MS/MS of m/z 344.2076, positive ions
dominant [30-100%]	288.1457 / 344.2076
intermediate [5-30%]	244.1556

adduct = [M+H]+
candidate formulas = C14H30FNO7 (-0.9 ppm), C13H26ClN9 (+1.0 ppm), C18H25N5O2 (-1.5 ppm), C9H27FN9O2P (-1.8 ppm), C17H29NO6 (+2.4 ppm); 16 CHNOPSFCl formulas within 5 ppm
formula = C18H25N5O2
fragments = 288.1457 C14H18N5O2+; 244.1556 C13H18N5+
smiles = c1cc(-c2cc(N3CCCN(C(=O)OC(C)(C)C)CC3)n[nH]2)ccn1
instrument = Orbitrap ID-X
collision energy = NCE 20%
